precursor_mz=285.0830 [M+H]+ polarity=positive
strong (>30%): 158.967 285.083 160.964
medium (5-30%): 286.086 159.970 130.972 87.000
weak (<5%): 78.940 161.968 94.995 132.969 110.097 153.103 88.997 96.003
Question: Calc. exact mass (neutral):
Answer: 284.0750
Question: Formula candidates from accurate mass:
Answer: C13H17ClN2OS (+2.5 ppm), C11H22ClO2PS (-3.3 ppm), C15H15ClF2O (-7.8 ppm), C14H18ClO2P (+8.6 ppm), C8H11F3N4O4 (+8.7 ppm); 43 CHNOPSFCl formulas within 10 ppm
Question: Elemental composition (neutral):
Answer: C13H17ClN2OS
Question: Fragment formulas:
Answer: 158.967 C6H4ClOS+, 130.972 C5H4ClS+, 94.995 C5H3S+
Question: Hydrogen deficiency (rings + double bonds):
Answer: 6
Question: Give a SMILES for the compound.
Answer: Cc1csc(C(=O)N2CCCC3CNCC32)c1Cl
Question: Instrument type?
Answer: Bruker timsTOF Pro 2
Question: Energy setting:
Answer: 20/40/60 eV combined
Question: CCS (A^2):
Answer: 162.9
